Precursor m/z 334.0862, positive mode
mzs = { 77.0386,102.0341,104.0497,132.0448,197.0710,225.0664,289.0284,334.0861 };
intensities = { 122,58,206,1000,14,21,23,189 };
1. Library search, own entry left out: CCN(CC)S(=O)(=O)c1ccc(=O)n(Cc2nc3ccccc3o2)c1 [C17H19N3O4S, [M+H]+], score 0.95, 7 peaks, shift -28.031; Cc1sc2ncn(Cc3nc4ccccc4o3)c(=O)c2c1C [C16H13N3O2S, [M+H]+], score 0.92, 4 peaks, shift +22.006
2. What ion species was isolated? [M+H]+
3. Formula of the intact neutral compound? C15H15N3O4S
4. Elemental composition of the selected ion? C15H16N3O4S+
5. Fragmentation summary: 132.0448 C8H6NO+; 104.0497 C7H6N+; 102.0341 C7H4N+; 77.0386 C6H5+
6. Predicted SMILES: CN(C)S(=O)(=O)c1ccc(=O)n(Cc2nc3ccccc3o2)c1
7. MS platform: Bruker timsTOF Pro 2
8. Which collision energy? stepped 20/40/60 eV
9. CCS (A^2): 178.1
